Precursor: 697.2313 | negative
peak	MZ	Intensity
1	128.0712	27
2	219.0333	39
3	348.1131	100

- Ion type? [2M-H]-
- MONOISOTOPIC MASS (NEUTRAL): 349.1193
- What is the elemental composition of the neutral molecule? C17H20ClN3O3
- Tentative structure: O=C(O)C1CCN(C(=O)NCCc2c[nH]c3c(Cl)cccc23)CC1
- Instrument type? Bruker timsTOF Pro 2
- Which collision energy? 20/40/60 eV combined
- Collision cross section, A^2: 255.3
